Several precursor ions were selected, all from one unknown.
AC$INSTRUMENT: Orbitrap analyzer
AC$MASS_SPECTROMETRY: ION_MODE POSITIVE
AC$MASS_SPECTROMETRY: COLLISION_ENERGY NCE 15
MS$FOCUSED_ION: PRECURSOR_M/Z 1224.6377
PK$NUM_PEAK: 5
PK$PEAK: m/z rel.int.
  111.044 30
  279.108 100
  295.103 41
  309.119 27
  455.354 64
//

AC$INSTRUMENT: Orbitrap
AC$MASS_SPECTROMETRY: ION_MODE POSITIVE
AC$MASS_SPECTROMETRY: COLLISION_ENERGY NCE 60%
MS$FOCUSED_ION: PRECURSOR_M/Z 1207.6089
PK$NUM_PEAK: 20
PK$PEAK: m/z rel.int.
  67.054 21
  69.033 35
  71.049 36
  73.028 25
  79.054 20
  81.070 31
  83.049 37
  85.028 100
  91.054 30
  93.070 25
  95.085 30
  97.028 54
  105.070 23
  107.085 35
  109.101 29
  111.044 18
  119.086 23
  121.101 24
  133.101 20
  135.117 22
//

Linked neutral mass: 1206.6039 from 1224.6377 as [M+NH4]+, 1206.6016 from 1207.6089 as [M+H]+
1. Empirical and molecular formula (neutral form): C58H94O26
2. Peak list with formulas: from the [M+NH4]+ precursor, 455.354 C30H47O3+; 111.044 C6H7O2+
3. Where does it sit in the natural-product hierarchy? Terpenoids > Triterpenoids
4. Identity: Jujuboside A
5. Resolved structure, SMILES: CC(C)=CC1CC(C)(O)C2C3CCC4C5(C)CCC(OC6OCC(O)C(OC7OC(COC8OC(CO)C(O)C(O)C8O)C(O)C(O)C7OC7OCC(O)C(O)C7O)C6OC6OC(C)C(O)C(O)C6O)C(C)(C)C5CCC4(C)C34COC2(C4)O1
6. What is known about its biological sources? Ziziphus jujuba, Ziziphus spina-christi, among others
